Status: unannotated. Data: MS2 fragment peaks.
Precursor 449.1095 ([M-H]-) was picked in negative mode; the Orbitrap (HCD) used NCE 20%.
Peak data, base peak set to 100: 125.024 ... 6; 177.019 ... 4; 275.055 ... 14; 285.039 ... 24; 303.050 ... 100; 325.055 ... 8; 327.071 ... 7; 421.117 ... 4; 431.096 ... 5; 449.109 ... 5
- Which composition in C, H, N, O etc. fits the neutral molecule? C21H22O11
- Which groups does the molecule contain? ketone; phenol; alcohol; glycoside; benzene ring
- What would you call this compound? Taxifolin 7-O-rhamnoside
- Structure, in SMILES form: CC1OC(Oc2cc(O)c3c(c2)OC(c2ccc(O)c(O)c2)C(O)C3=O)C(O)C(O)C1O
- What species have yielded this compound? Hypericum japonicum
